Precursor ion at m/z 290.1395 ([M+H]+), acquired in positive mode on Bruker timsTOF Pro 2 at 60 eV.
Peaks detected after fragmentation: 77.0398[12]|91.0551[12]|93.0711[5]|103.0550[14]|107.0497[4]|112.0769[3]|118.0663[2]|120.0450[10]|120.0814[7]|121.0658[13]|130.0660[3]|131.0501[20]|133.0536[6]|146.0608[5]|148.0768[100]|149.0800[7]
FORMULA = C16H19NO4
SMILES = O=C(O)C1c2ccccc2OCCN1C(=O)CC1CCC1
